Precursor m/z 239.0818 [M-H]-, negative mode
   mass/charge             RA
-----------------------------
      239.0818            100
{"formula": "C14H12N2O2", "instrument": "Orbitrap ID-X", "collision_energy": "NCE 20%"}
